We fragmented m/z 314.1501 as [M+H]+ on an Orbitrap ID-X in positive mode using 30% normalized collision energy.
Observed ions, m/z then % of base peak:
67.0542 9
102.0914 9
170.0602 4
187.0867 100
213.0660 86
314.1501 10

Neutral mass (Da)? 313.1426
Molecular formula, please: C17H19N3O3
MS2 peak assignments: 213.0660 C12H9N2O2+; 187.0867 C11H11N2O+; 67.0542 C5H7+
From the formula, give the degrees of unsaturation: 10
Best-matching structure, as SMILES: O=C(NCC1CC(O)C1)Nc1cccc(Oc2ccccc2)n1
